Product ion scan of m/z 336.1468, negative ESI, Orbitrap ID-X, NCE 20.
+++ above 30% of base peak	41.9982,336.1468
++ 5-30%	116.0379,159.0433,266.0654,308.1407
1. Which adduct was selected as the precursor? [M-H]-
2. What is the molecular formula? C18H19N5O2
3. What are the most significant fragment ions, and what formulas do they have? 41.9982 CNO-
4. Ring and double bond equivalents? 12
5. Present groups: amide; benzene ring
6. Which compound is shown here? 4-[5-(4-tert-butylphenoxy)-1H-tetraazol-1-yl]benzamide
7. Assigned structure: c1cc(C(N)=O)ccc1-n1nnnc1Oc1ccc(C(C)(C)C)cc1
